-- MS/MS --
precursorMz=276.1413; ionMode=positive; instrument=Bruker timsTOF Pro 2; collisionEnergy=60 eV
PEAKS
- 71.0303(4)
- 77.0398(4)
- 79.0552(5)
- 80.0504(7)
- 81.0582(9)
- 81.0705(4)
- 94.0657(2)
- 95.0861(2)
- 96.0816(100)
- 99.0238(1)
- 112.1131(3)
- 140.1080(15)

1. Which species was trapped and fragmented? [M+H]+
2. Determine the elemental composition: C13H19F2NO3
3. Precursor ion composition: C13H20F2NO3+
4. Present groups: carboxylic acid; amide; piperidine
5. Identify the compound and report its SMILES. CC1C(C(=O)N2CCCC(CCC(=O)O)C2)C1(F)F
